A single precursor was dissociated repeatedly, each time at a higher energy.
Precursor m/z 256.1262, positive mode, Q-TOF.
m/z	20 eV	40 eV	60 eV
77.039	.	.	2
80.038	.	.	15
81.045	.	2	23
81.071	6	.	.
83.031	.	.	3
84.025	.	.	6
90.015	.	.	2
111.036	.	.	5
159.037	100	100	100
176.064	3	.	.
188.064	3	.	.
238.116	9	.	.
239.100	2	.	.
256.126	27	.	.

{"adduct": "[M+H-NH3]+", "fragments": "159.037 C6H5F2N2O+, 81.045 C4H5N2+", "formula": "C12H18F2N4O", "smiles": "Cn1nc(C(=O)NC(C)(CN)C2CC2)cc1C(F)F", "name": "N-(1-amino-2-cyclopropylpropan-2-yl)-5-(difluoromethyl)-1-methyl-1H-pyrazole-3-carboxamide"}
